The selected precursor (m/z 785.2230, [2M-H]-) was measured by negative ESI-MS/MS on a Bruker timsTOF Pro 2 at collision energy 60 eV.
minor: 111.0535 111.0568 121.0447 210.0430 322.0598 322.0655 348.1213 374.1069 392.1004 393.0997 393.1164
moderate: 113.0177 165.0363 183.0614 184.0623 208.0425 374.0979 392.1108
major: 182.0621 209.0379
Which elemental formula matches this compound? C18H20FN3O4S
Functional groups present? carboxylic acid; amide; benzene ring; thiazole; aryl fluoride
Proposed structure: c1cc(F)ccc1CC(NC(=O)Cc1csc(NC(=O)C(C)C)n1)C(=O)O
Name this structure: 3-(4-fluorophenyl)-2-{2-[2-(2-methylpropanamido)-1,3-thiazol-4-yl]acetamido}propanoic acid
